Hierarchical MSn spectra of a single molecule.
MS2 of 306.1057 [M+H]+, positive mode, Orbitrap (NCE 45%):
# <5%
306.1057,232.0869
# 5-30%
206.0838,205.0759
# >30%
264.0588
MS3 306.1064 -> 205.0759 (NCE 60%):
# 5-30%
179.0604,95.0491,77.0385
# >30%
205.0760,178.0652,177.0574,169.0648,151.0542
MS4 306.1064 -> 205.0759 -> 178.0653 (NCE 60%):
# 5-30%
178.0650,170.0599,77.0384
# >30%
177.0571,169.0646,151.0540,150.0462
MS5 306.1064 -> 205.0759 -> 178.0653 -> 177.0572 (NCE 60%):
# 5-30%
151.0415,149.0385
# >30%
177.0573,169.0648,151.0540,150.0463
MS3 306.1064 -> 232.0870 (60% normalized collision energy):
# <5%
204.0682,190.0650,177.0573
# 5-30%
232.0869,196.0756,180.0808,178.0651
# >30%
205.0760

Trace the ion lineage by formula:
C18H16N3S+ -(C3H6S)-> C15H10N3+
Formula: C18H15N3S
Name: 3-(propylthio)phenanthro[9,10-e][1,2,4]triazine
Smiles: CCCSc1nnc2c3ccccc3c3ccccc3c2n1
